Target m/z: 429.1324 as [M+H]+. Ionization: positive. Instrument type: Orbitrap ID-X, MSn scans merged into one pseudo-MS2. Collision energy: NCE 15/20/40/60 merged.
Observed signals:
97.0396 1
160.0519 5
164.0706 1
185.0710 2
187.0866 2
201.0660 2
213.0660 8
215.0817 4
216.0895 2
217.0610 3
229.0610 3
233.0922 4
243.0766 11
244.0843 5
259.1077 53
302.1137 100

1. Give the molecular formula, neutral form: C21H21ClN4O4
2. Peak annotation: 302.1137 C15H16N3O4+, 259.1077 C14H15N2O3+, 243.0766 C13H11N2O3+, 233.0922 C12H13N2O3+, 215.0817 C12H11N2O2+, 213.0660 C12H9N2O2+
3. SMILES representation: COc1ccc(-c2ccc(=O)n(CCNC(=O)Nc3ccccc3Cl)n2)cc1OC
